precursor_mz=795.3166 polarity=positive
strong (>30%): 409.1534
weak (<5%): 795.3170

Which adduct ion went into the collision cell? [2M+Na]+. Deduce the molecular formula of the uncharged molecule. C24H22N2O3. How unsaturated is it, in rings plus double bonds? 15. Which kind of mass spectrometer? Bruker timsTOF Pro 2. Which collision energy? 20 eV. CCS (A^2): 277.3.
